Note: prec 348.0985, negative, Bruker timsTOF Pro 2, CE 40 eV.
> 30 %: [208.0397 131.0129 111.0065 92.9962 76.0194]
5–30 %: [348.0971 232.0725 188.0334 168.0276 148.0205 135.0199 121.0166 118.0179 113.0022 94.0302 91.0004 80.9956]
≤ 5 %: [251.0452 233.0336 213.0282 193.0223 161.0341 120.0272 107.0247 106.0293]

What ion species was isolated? [M-H]-. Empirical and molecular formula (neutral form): C14H15F4N3O3. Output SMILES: CN1CC(NC(=O)c2ccc(OCC(F)(F)C(F)F)nc2)CC1=O.
